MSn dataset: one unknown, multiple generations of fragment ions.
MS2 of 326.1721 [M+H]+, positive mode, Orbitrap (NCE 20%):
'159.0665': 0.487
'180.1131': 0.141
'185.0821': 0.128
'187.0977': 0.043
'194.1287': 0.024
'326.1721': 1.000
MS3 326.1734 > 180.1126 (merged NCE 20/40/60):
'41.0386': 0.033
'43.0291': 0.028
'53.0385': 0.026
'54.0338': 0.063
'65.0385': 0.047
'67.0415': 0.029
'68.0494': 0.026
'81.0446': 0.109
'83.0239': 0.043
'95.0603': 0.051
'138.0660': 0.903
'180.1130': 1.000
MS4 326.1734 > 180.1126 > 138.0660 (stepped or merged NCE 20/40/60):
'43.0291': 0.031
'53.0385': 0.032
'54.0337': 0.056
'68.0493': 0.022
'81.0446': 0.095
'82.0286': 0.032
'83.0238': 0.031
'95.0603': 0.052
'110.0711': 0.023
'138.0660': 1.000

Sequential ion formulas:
C16H20N7O+ -(C7H6N4)-> C9H14N3O+ -(C3H6)-> C6H8N3O+
Formula	C16H19N7O
Smiles	Cn1nc(C2CCN(c3nccc(C#N)n3)CC2)n(C2CC2)c1=O
